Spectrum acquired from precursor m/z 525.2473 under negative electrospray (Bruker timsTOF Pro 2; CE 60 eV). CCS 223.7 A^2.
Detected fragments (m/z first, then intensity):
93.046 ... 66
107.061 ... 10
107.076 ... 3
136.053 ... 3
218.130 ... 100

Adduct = [2M-H]-
Neutral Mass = 263.1270
Formula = C13H17N3O3
Fragments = 218.130 C12H16N3O-, 136.053 C6H6N3O-, 93.046 C5H5N2-
Groups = carboxylic acid; amide; piperidine
Smiles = Cc1nccnc1C(=O)N1CCCCC1CC(=O)O
